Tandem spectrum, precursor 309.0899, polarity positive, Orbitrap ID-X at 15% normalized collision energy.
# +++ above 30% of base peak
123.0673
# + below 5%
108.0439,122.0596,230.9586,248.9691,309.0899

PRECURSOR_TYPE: [M+H]+
Chemical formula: C14H16N2O4S
Substructure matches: methoxy, aniline nitrogen, sulfonamide, benzene ring
Any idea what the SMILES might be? O=S(=O)(Nc1ccc(OC)cc1)c1cc(N)ccc1OC
